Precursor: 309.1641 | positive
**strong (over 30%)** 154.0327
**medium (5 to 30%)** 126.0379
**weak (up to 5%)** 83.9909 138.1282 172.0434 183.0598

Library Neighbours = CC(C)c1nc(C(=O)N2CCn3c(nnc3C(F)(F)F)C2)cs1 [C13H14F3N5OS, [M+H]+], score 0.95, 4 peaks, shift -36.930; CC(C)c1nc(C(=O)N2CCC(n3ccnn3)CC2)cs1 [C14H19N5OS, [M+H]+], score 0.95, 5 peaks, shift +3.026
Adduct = [M+H]+
Formula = C16H24N2O2S
Fragments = 154.0327 C7H8NOS+; 126.0379 C6H8NS+; 83.9909 C3H2NS+
Smiles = CC(C)c1nc(C(=O)N2CCC(C3CCCO3)CC2)cs1
Instrument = Bruker timsTOF Pro 2
Collision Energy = 40 eV
